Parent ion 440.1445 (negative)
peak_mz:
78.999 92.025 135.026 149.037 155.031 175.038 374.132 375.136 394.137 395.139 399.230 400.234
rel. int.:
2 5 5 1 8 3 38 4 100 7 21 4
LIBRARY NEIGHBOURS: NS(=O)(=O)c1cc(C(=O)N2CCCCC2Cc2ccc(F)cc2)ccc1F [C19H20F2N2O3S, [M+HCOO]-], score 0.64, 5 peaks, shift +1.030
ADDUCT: [M+HCOO]-
FORMULA: C19H20F3N3O3
PRECURSOR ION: C20H21F3N3O5-
FRAGMENTS: 394.137 C19H19F3N3O3-; 374.132 C19H18F2N3O3-; 155.031 C8H5F2O-
GROUPS: amide; benzene ring; pyridine; morpholine; trifluoromethyl
SMILES: O=C(NCc1cccc(N2CCOCC2)n1)c1cccc(OCC(F)(F)F)c1
INSTRUMENT: Bruker timsTOF Pro 2
COLLISION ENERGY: 20/40/60 eV combined
CCS: 218.3
